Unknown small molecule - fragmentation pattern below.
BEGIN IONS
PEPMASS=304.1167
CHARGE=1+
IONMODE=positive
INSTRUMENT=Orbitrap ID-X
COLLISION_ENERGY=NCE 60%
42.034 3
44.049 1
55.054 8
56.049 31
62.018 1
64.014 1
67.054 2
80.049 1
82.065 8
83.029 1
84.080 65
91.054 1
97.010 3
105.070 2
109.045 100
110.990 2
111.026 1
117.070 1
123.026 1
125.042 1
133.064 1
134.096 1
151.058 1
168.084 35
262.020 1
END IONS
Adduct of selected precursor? [M+H]+. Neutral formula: C17H18FNOS. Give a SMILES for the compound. C(C(=O)N1CCC(c2ccsc2)CC1)c1ccc(F)cc1.
